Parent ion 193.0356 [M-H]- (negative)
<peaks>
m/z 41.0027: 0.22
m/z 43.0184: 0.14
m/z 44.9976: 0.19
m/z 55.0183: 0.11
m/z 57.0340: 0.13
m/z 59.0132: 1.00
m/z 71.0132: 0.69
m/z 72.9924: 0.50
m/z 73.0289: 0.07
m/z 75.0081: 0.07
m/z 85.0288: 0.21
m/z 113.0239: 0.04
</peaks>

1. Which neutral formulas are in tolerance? C6H10O7 (+1.2 ppm), C7H9ClF2N2 (+3.3 ppm), C7H14O2S2 (-3.3 ppm), C5H8F2N4S (-4.6 ppm)
2. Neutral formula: C6H10O7
3. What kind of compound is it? Carbohydrates and carbohydrate conjugates
4. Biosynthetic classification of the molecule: Carbohydrates; Saccharides
5. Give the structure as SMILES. O=C(O)C1OC(O)C(O)C(O)C1O
6. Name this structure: D-GalA
7. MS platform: Orbitrap ID-X
8. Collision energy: NCE 60
